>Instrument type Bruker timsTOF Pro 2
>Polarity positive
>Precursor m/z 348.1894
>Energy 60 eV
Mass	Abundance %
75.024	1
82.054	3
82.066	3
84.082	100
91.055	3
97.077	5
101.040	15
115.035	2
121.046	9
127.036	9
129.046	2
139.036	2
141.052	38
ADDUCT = [M+H]+
NEUTRAL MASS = 347.1809
FORMULA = C19H23F2N3O
PRECURSOR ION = C19H24F2N3O+
FRAGMENTS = 141.052 C8H7F2+, 127.036 C7H5F2+, 84.082 C5H10N+
DIAGNOSTIC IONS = 84.082 = tetrahydropyridinium (piperidine type)
NAME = 3-(2,3-difluorophenyl)-1-[3-(2-ethyl-1H-imidazol-1-yl)piperidin-1-yl]propan-1-one
SMILES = CCc1nccn1C1CCCN(C(=O)CCc2cccc(F)c2F)C1
